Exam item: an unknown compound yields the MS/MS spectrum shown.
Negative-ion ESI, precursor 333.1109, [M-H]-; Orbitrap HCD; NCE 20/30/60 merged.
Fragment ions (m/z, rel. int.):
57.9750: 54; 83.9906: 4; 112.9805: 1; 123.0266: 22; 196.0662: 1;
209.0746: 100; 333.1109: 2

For [M-H]- the neutral molecule weighs 333.1109 + 1.0073 = 334.1182.
Exam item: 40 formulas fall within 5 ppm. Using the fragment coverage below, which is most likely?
C14H23FN2O2S2 -1.0 ppm, 100%
C9H24ClFN6S2 +1.6 ppm, 84%
C17H22N2OS2 +2.5 ppm, 100%
C8H23ClN6O4S -2.5 ppm, 84%
Rather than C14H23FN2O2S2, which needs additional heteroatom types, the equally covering C17H22N2OS2 is selected (+2.5 ppm, RDBE 8).
Observed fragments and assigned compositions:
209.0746 C10H13N2OS-, loss of C7H8S
123.0266 C7H7S-, loss of C10H14N2OS
83.9906 C3H2NS-, loss of C14H19NOS
57.9750 CNS-, loss of C16H21NOS
Annotated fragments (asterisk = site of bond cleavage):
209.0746 *CC1NC(=S)N(C2CCCCC2)C1=O
123.0266 *SCc1ccccc1
These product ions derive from O=C1C(CSCc2ccccc2)NC(=S)N1C1CCCCC1, molecular formula C17H22N2OS2.
